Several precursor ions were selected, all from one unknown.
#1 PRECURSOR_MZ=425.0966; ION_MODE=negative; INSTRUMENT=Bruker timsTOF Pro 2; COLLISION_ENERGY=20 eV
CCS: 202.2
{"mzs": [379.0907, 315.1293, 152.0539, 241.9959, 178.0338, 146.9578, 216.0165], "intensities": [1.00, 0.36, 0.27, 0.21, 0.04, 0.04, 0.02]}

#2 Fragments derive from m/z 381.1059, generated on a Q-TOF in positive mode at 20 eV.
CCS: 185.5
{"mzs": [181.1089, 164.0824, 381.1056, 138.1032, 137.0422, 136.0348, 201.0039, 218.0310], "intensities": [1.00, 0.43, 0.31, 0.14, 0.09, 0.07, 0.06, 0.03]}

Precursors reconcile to 380.0984 from 425.0966 as [M+HCOO]-, 380.0986 from 381.1059 as [M+H]+.
Based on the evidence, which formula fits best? C16H20N4O3S2. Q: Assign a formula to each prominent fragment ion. from the [M+HCOO]- precursor, 379.0907 C16H19N4O3S2-; 315.1293 C16H19N4OS-; 241.9959 C9H8NO3S2-; 178.0338 C9H8NOS-; 152.0539 C8H10NS-. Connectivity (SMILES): CC1CC(NC(=O)Nc2cn(C)nc2C2CC2)c2ccsc2S1(=O)=O.
